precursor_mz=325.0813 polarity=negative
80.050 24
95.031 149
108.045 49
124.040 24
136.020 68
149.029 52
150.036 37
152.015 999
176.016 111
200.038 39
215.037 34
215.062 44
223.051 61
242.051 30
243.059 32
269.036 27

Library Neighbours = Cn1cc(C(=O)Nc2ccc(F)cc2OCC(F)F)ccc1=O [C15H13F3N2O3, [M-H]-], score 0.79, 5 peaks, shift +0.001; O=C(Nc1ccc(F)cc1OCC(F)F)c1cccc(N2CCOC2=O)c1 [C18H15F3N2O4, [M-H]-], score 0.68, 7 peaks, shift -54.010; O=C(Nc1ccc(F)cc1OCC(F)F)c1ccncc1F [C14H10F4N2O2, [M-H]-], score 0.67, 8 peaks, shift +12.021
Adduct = [M-H]-
Candidate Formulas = C10H17ClF2N6S (-1.9 ppm), C15H13F3N2O3 (+2.3 ppm), C9H18N4O7S (-3.2 ppm), C20H16ClFO (+3.7 ppm), C9H18ClF3N2O5 (+9.0 ppm); 80 CHNOPSFCl formulas within 10 ppm
Formula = C15H13F3N2O3
Precursor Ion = C15H12F3N2O3-
Fragments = 223.051 C13H7N2O2-; 152.015 C7H3FNO2-; 149.029 C8H4FNO-; 136.020 C7H3FNO-; 95.031 C6H4F-
Name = N-[2-(2,2-difluoroethoxy)-4-fluorophenyl]-1-methyl-2-oxo-1,2-dihydropyridine-4-carboxamide
Smiles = Cn1ccc(C(=O)Nc2ccc(F)cc2OCC(F)F)cc1=O
Instrument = Bruker timsTOF Pro 2
Collision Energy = 40 eV
Ccs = 170.4
